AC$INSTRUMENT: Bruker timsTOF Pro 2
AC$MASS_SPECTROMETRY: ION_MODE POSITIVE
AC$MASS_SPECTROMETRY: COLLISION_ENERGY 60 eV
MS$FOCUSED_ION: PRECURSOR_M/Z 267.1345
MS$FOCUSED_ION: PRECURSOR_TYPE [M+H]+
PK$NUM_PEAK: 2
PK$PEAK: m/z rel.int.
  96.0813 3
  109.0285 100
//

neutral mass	266.1267
formula	C13H18N2O4
smiles	O=C(c1ccc(C)o1)N1CCCC(O)(CC(N)=O)C1
